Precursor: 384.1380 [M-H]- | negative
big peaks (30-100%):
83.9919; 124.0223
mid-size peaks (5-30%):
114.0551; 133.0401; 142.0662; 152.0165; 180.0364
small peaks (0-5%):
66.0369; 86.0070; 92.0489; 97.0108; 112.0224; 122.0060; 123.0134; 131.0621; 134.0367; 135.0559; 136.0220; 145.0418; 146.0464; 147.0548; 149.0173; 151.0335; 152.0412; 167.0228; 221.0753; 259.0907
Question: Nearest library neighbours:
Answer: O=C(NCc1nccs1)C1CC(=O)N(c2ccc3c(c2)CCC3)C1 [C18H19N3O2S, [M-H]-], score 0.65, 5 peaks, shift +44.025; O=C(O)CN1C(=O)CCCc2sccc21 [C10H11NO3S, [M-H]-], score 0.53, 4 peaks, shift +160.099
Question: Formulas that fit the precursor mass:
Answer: C13H17F6N7 (+0.8 ppm), C20H23N3O3S (-1.9 ppm), C12H22ClF2N7O3 (+3.1 ppm), C14H21FN7O3P (+6.6 ppm), C19H28ClNO3S (-6.7 ppm); 107 CHNOPSFCl formulas within 10 ppm
Question: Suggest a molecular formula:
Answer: C20H23N3O3S
Question: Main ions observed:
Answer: 124.0223 C6H6NS-, 114.0551 C5H8NO2-, 83.9919 C3H2NS-
Question: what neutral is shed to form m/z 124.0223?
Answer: C14H16N2O3
Question: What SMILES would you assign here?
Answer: O=C(O)C1CCN(C(=O)C2CN(Cc3ccccc3)CC2c2nccs2)C1
Question: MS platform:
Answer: Bruker timsTOF Pro 2
Question: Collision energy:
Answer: 60 eV
Question: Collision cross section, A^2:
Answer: 197.7
